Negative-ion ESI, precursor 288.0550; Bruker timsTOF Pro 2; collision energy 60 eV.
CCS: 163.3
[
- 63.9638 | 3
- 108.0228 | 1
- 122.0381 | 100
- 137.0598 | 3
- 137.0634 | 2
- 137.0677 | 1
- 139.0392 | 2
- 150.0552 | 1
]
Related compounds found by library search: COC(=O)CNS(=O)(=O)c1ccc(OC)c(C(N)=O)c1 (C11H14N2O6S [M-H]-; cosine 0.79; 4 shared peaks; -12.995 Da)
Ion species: [M-H]-
Give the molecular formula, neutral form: C11H15NO6S
Peak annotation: 122.0381 C7H6O2-, 63.9638 O2S-
2D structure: COc1cc(OC)cc(S(=O)(=O)N(C)CC(=O)O)c1
